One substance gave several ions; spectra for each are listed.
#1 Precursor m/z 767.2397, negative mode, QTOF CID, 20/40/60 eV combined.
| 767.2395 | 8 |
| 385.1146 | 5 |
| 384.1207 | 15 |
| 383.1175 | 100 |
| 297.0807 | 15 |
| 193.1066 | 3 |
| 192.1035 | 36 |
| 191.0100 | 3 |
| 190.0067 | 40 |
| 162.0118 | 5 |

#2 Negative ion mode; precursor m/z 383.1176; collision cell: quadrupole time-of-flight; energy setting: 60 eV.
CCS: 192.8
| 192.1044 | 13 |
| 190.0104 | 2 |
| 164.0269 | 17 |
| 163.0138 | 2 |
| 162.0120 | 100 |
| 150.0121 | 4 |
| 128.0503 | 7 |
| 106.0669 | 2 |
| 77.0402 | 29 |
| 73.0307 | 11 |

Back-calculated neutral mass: 384.1235 from 767.2397 as [2M-H]-, 384.1249 from 383.1176 as [M-H]-.
{"formula": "C21H21ClN2O3", "fragments": "from the [2M-H]- precursor, 383.1175 C21H20ClN2O3-; 297.0807 C17H14ClN2O-; 192.1035 C11H14NO2-; 190.0067 C10H5ClNO-; 162.0118 C9H5ClN-", "name": "3-[N-benzyl-2-(6-chloro-1H-indol-3-yl)acetamido]-2-methylpropanoic acid", "smiles": "CC(CN(Cc1ccccc1)C(=O)Cc1c[nH]c2cc(Cl)ccc12)C(=O)O"}
